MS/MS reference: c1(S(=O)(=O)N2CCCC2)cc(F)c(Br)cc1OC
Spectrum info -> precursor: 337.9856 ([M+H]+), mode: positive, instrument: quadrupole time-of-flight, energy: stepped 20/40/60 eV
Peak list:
70.0655 [39] = C4H8N+
81.0143 [5]
94.0218 [19] = C6H3F+
96.0376 [49] = C6H5F+
112.0323 [29]
124.0321 [8] = C7H5FO+
159.9323 [5] = C5H2BrF+
172.9401 [42] = C6H3BrF+
174.9558 [7] = C6H5BrF+
187.9272 [16] = C6H2BrFO+
200.9462 [16]
202.9493 [6]
218.9455 [14]
266.9122 [50] = C7H5BrFO3S+
337.9860 [100] = C11H14BrFNO3S+
Collision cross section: 160.6
